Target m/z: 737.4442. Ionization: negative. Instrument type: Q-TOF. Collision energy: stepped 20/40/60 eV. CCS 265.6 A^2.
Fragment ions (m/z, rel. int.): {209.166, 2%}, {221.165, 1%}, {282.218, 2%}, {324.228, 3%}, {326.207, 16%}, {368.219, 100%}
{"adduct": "[2M-H]-", "formula": "C18H31N3O5", "fragments": "368.219 C18H30N3O5-, 326.207 C16H28N3O4-, 324.228 C17H30N3O3-", "smiles": "CC(=O)N(CC(=O)O)CC1CN(CC(=O)NC2CCC(C)CC2)CCO1"}
